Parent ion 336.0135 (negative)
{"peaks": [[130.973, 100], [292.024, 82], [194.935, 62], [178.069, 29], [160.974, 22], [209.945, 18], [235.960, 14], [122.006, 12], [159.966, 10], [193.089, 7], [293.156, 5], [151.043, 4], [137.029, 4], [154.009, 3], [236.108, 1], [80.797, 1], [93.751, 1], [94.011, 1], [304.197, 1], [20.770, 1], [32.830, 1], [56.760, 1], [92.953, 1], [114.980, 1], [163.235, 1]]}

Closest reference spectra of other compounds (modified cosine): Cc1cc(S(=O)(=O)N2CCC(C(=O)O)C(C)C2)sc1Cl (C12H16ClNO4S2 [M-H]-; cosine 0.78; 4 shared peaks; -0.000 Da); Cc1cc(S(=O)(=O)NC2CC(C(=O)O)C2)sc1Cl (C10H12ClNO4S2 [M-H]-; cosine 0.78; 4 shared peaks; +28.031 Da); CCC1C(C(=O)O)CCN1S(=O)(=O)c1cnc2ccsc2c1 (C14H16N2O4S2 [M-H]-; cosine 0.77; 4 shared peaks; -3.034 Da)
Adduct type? [M-H]-
What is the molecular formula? C12H16ClNO4S2
Annotation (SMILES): C1CC(C(=O)O)CN(S(=O)(=O)c2cc(C)c(Cl)s2)C1C
State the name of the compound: rac-(3R,6S)-1-[(5-chloro-4-methylthiophen-2-yl)sulfonyl]-6-methylpiperidine-3-carboxylic acid
MS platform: Bruker timsTOF Pro 2
Collision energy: 40 eV
Collision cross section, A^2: 177.2
